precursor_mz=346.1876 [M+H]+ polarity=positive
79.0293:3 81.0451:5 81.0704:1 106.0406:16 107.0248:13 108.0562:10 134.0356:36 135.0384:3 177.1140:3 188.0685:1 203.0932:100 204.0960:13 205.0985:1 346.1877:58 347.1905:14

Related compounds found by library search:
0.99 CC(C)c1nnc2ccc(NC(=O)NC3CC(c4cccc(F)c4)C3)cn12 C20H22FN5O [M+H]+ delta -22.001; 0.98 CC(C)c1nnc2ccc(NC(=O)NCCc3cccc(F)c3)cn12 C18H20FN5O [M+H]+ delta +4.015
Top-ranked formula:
C17H23N5O3
Can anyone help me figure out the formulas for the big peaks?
203.0932 C10H11N4O+; 177.1140 C9H13N4+; 81.0451 C4H5N2+; 79.0293 C4H3N2+
Elucidated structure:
CC(C)c1nnc2ccc(NC(=O)NC3CCC(C(=O)O)CC3)cn12
MS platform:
Bruker timsTOF Pro 2
Which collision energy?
20/40/60 eV combined
CCS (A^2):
190.2
